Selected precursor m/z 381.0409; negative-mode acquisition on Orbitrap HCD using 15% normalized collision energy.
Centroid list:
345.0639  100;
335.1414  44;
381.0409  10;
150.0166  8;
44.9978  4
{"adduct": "[M+Cl]-", "formula": "C13H13F3N4O2S", "fragments": "345.0639 C13H12F3N4O2S-", "smiles": "O=C(Cn1nc(C(F)(F)F)c2c1CCOC2)NCc1nccs1"}
